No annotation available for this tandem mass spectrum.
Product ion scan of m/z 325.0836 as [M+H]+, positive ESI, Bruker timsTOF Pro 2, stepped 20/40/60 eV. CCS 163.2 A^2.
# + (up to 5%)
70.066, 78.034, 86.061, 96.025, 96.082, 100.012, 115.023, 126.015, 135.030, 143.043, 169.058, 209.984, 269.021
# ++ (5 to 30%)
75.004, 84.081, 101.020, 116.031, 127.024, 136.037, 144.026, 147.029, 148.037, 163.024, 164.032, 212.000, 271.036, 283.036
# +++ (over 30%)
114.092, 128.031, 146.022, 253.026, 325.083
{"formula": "C12H15F3N2O3S", "rdbe": "5", "name": "5-methyl-4-{[6-(trifluoromethyl)pyridin-3-yl]sulfonyl}-1,4-oxazepane", "smiles": "CC1CCOCCN1S(=O)(=O)c1ccc(C(F)(F)F)nc1"}
